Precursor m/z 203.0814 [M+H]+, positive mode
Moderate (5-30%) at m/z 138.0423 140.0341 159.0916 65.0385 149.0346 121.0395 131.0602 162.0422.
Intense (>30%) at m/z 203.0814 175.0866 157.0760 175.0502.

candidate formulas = C11H10N2O2 (-0.5 ppm), C8H14ClF3 (+2.5 ppm), C6H11ClN6 (+3.7 ppm)
formula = C11H10N2O2
fragments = 175.0866 C10H11N2O+; 175.0502 C9H7N2O2+; 162.0422 C8H6N2O2+; 159.0916 C10H11N2+; 157.0760 C10H9N2+; 131.0602 C8H7N2+
neutral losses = CO (carbon monoxide) to 175.0866; C2H4 (ethylene) to 175.0502; CO2 (carbon dioxide) to 159.0916; CH2O2 (formic acid (or H2O + CO)) to 157.0760
smiles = O=C(O)c1ccc2nc(C3CC3)cn2c1
name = 2-cyclopropylimidazo[1,2-a]pyridine-6-carboxylic acid
instrument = Orbitrap ID-X
collision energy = NCE 45
